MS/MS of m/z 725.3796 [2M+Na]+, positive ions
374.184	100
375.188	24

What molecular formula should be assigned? C21H25N3O2
Instrument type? Bruker timsTOF Pro 2
Energy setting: 20 eV
Collision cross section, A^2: 278.7
